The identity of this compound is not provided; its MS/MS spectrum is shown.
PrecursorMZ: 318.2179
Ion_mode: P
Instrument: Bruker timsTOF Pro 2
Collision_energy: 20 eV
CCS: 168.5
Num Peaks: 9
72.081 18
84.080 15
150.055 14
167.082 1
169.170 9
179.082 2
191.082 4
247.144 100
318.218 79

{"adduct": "[M+H]+", "formula": "C18H27N3O2", "smiles": "N1(C2(C)CCN(C(=O)Cc3ccnc(OC)c3)CC2)CCCC1"}
